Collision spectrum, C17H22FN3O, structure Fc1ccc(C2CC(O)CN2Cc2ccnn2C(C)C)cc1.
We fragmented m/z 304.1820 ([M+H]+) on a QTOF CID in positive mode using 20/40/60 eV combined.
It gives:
peak	m/z	Abund [%]	Annotation
1	81.045	100	C4H5N2+
2	109.045	2	C7H6F+
3	123.092	86	C7H11N2+
4	304.183	17	C17H23FN3O+
